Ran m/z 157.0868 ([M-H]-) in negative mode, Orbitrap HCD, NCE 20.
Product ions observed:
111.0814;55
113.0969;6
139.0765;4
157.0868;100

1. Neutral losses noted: H2O (water) to 139.0765, CO2 (carbon dioxide) to 113.0969, CH2O2 (formic acid (or H2O + CO)) to 111.0814
2. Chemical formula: C8H14O3
3. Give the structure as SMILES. O=C(O)CC1CCCCC1O
